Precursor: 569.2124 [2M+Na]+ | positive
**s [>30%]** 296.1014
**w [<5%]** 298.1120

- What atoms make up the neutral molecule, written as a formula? C14H15N3O3
- Main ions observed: 296.1014 C14H15N3NaO3+
- RDBE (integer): 9
- Which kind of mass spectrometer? Bruker timsTOF Pro 2
- Collision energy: stepped 20/40/60 eV
- CCS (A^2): 238.2
